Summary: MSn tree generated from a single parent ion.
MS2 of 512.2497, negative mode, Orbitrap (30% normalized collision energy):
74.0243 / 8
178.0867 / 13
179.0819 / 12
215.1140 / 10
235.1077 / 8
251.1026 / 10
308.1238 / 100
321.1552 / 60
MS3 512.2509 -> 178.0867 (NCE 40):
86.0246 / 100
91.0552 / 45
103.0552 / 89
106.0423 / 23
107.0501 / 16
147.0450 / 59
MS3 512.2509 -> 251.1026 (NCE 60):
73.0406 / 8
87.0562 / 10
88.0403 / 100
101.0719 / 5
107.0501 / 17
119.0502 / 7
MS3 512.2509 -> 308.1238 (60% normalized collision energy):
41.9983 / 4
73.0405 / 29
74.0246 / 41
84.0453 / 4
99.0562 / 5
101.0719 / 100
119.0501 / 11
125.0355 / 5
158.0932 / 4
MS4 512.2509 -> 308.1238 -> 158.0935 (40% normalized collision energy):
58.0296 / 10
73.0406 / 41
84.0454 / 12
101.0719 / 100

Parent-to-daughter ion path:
C26H34N5O6- -(C16H22N4O4)-> C10H12NO2-
Question: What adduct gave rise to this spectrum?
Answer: [M-H]-
Question: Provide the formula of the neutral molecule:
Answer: C26H35N5O6
Question: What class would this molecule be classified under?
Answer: Amino acids, peptides, and analogues
Question: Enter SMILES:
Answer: c1ccccc1CC(C(=O)NCCO)N(C)C(=O)CNC(=O)C(C)NC(=O)C(N)Cc1ccc(O)cc1
Question: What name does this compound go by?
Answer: DAMGO
